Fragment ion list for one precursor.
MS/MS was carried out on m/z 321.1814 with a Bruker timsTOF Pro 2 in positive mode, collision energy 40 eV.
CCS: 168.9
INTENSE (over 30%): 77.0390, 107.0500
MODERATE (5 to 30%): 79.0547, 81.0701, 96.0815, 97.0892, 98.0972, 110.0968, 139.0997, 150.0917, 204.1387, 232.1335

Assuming [M+H]+, subtracting the adduct gives 321.1814 - 1.0073 = 320.1741 Da for the neutral.
Taking C17H24N2O4 from the 27 candidates at 10 ppm (+1.6 ppm error, RDBE 7).
Here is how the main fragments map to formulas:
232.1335 C14H18NO2+, loss of C3H7NO2
150.0917 C9H12NO+, loss of C8H13NO3
139.0997 C8H13NO+, loss of C9H12NO3
110.0968 C7H12N+, loss of C10H13NO4
107.0500 C7H7O+, loss of C10H18N2O3
98.0972 C6H12N+, loss of C11H13NO4
96.0815 C6H10N+, loss of C11H15NO4
79.0547 C6H7+, loss of C11H18N2O4
77.0390 C6H5+, loss of C11H20N2O4; phenyl
Product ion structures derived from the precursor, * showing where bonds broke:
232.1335 *C1CCCN(C(=O)COc2ccccc2)CC1
139.0997 *CC(=O)N1CCCC(*)CC1
107.0500 *COc1ccccc1
98.0972 *C1CCCN(*)CC1
All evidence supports C17H24N2O4 with the connectivity CN(CC(=O)O)C1CCCN(C(=O)COc2ccccc2)CC1.
